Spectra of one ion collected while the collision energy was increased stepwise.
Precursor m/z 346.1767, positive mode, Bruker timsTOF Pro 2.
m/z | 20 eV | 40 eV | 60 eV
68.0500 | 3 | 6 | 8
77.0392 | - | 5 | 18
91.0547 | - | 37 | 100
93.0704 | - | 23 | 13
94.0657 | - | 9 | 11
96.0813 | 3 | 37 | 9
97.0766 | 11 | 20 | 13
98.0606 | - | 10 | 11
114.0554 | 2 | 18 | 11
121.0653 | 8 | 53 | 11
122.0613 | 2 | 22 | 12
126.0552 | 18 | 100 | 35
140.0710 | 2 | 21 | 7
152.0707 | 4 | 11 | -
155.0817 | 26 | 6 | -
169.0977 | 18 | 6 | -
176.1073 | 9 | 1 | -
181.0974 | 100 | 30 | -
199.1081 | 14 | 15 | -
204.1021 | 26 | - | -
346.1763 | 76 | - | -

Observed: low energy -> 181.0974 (C9H13N2O2+) base peak; high energy -> 91.0547 (C7H7+) base peak.
Which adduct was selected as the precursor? [M+H]+
Which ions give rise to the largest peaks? 204.1021 C12H14NO2+; 199.1081 C9H15N2O3+; 181.0974 C9H13N2O2+; 169.0977 C8H13N2O2+; 155.0817 C7H11N2O2+; 152.0707 C8H10NO2+; 140.0710 C7H10NO2+; 126.0552 C6H8NO2+
Which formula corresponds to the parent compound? C18H23N3O4
Give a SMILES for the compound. CNC(=O)C1CC(=O)N(C2CN(C(=O)COc3ccc(C)cc3)C2)C1
